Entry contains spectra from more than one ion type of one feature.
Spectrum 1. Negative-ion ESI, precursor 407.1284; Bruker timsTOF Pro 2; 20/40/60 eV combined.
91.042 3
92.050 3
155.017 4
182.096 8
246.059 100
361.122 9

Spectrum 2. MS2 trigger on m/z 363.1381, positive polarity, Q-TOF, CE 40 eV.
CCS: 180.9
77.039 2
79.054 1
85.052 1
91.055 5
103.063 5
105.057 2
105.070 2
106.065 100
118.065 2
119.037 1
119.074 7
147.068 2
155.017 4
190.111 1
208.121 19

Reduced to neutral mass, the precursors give 362.1302 from 407.1284 as [M+HCOO]-; 362.1308 from 363.1381 as [M+H]+.
Neutral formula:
C18H22N2O4S
Major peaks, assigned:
from the [M+H]+ precursor, 208.121 C11H16N2O2+; 119.074 C8H9N+; 106.065 C7H8N+; 103.063 C4H9NO2+; 91.055 C7H7+
Connectivity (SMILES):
Cc1ccc(S(=O)(=O)N(CCC(=O)NCCO)c2ccccc2)cc1
Best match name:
N-(2-hydroxyethyl)-3-(N-phenyl-4-methylbenzenesulfonamido)propanamide
